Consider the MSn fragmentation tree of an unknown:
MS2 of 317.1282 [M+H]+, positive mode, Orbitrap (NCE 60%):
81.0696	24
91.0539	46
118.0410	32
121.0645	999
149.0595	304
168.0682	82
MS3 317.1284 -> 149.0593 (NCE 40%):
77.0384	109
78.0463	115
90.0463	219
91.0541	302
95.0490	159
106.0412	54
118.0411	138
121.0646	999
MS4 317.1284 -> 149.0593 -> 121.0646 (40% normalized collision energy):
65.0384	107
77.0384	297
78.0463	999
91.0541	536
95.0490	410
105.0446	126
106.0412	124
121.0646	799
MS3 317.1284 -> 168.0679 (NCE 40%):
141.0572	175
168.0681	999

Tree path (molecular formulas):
C20H17N2O2+ -(C11H8N2)-> C9H9O2+ -(CO)-> C8H9O+
C20H17N2O2+ -(C9H9O2)-> C11H8N2+
What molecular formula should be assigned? C20H16N2O2
Q: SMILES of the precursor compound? CC(=O)Oc1ccc(Cn2cnc3cc4ccccc4cc32)cc1
